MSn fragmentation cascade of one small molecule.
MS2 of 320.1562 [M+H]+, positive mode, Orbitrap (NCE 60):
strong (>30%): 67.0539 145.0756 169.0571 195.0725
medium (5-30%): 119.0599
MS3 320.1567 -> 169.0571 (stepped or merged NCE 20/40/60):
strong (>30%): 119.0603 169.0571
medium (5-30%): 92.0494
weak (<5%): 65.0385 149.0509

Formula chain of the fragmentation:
C17H20F2N3O+ -(C9H13NO)-> C8H7F2N2+
formula: C17H19F2N3O
smiles: CC(NC(=O)CC1C=CCC1)c1nc2ccccc2n1C(F)F
